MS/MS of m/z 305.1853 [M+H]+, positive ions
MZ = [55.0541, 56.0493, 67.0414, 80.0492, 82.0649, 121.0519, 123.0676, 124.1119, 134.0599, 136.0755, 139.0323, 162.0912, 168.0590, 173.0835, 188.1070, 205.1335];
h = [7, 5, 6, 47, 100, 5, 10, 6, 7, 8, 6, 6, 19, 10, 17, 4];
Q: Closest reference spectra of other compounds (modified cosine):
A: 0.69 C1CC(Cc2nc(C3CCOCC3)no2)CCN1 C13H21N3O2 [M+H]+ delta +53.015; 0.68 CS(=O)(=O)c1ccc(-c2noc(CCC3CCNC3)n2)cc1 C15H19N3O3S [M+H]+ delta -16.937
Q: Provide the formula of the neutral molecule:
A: C17H24N2O3
Q: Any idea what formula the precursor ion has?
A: C17H25N2O3+
Q: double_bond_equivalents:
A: 7
Q: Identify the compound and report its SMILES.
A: COc1ccccc1N1CC2CC1CN2C(=O)OC(C)(C)C
Q: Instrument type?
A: Orbitrap ID-X
Q: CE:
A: NCE 60
